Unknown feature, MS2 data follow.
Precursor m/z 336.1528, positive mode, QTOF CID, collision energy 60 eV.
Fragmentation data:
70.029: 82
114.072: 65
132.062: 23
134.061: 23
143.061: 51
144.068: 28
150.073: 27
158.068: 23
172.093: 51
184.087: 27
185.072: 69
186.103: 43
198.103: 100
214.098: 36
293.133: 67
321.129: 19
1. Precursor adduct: [M+H]+
2. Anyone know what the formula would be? C17H19F2N3O2
3. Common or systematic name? 4-(difluoromethyl)-1-[2-(4-methoxyphenyl)pyrimidin-4-yl]piperidin-4-ol
4. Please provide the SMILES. COc1ccc(-c2nccc(N3CCC(O)(C(F)F)CC3)n2)cc1
